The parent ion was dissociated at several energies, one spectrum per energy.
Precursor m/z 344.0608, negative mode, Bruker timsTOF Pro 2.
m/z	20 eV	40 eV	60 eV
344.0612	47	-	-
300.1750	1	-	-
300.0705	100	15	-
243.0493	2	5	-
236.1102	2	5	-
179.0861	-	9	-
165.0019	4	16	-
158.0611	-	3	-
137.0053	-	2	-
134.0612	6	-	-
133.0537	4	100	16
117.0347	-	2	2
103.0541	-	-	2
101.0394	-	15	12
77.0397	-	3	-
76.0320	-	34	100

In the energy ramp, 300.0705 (C16H14NO3S-) starts as the base peak and 76.0320 (C6H4-) ends as it.
Adduct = [M-H]-
Formula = C17H15NO5S
Smiles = CN(C(=O)c1ccc(C(=O)O)cc1)C1CS(=O)(=O)c2ccccc21
